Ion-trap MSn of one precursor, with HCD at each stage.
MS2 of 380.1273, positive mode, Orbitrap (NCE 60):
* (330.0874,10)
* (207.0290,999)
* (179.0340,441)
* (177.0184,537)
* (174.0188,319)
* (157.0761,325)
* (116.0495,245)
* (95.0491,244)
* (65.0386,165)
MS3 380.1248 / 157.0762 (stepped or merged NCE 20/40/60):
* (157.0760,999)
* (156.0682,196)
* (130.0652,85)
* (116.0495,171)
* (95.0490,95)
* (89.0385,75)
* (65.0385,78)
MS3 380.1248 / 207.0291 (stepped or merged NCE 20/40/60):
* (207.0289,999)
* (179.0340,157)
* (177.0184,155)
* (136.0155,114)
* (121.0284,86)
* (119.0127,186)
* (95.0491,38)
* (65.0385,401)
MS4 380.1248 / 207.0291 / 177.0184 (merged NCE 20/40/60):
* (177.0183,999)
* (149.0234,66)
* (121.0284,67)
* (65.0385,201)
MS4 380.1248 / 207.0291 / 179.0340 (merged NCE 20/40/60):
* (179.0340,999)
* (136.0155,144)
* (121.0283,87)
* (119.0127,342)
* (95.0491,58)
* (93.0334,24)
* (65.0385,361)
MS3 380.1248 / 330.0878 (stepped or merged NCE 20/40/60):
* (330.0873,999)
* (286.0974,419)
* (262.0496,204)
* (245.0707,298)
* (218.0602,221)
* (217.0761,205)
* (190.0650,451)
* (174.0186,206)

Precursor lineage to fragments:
C20H20FNNaO4+, minus C9H14FO2 gives C11H6NNaO2+, minus CH2O gives C10H4NNaO+
C20H20FNNaO4+, minus C9H14FO2 gives C11H6NNaO2+, minus CO gives C10H6NNaO+
C20H20FNNaO4+, minus CH6O2 gives C19H14FNNaO2+
What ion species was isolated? [M+Na]+
Write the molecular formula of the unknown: C20H20FNO4
Identify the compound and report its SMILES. COc1cccc2c1OCC1(C(=O)O)CN(Cc3cccc(F)c3)CC21
